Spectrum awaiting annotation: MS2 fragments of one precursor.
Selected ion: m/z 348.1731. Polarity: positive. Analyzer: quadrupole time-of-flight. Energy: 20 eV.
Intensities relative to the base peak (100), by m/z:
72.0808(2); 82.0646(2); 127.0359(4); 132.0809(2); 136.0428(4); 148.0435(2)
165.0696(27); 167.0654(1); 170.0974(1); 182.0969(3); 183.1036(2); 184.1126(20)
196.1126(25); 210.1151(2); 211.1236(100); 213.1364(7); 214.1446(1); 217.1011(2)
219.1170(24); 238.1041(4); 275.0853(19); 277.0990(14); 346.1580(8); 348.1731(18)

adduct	[M+H]+
formula	C18H25N3O2S
smiles	CCN(CC)S(=O)(=O)N1CC=C(c2c(C)[nH]c3ccccc23)CC1
